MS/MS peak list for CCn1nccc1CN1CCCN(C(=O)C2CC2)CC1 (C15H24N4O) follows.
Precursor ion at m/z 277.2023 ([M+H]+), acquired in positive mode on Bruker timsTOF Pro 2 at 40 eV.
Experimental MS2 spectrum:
109.077 100 C6H9N2+
81.045 85 C4H5N2+
138.092 6 C8H12NO+
CCS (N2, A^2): 163.0
